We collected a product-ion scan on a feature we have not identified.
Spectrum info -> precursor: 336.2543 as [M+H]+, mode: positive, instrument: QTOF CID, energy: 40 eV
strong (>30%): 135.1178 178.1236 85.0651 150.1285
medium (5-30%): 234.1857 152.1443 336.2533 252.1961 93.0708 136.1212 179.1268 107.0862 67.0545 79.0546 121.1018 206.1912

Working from [M+H]+: M = 336.2543 - 1.0073 = 335.2470 Da.
The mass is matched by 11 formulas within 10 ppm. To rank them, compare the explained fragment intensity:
C20H33NO3 +2.9 ppm, 94%
C18H30FN5 -4.5 ppm, 58%
C13H30FN7O2 +7.5 ppm, 34%
C14H34N5O2P +6.0 ppm, 30%
C20H33NO3 accounts for m/z 178.1236 as C11H16NO+, something the runner-up C18H30FN5 cannot do.
Fragment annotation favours C20H33NO3, with a +2.9 ppm error and RDBE of 5.
Major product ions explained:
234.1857 C15H24NO+, loss of C5H10O2
178.1236 C11H16NO+, loss of C9H18O2
150.1285 C10H16N+, loss of C10H18O3
135.1178 C10H15+, loss of C10H19NO3
85.0651 C5H9O+, loss of C15H25NO2
Assigned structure CC(C)C(OCC1CCCO1)C(=O)N1CC2CC3CC(C2)CC1C3; molecular formula C20H33NO3.
